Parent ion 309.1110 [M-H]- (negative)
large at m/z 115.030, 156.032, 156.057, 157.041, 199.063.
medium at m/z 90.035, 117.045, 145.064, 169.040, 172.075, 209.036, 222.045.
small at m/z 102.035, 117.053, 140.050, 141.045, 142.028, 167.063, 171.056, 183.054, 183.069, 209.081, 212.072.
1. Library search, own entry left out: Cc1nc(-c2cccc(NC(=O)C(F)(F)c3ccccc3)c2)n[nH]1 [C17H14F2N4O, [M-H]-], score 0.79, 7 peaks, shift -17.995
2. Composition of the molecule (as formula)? C15H14N6O2
3. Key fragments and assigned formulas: 209.036 C12H5N2O2-, 199.063 C10H7N4O-, 156.057 C9H6N3-, 141.045 C9H5N2-, 90.035 C6H4N-
4. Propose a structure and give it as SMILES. COc1ccc(C(=O)Nc2cccc(-c3n[nH]c(C)n3)c2)nn1
5. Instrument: Bruker timsTOF Pro 2
6. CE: 60 eV
7. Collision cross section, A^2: 182.9
